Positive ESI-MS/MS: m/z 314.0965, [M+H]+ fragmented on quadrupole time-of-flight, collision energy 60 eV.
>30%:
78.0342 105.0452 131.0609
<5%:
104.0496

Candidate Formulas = C11H18F3N3S2 (-0.6 ppm), C16H15N3O2S (+2.3 ppm), C14H20NO3PS (-3.0 ppm), C13H13F2N3O4 (+5.8 ppm); 52 CHNOPSFCl formulas within 10 ppm
Formula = C16H15N3O2S
Smiles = CONC(=O)c1ccccc1SCc1cn2ccccc2n1
Name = 2-[({imidazo[1,2-a]pyridin-2-yl}methyl)sulfanyl]-N-methoxybenzamide
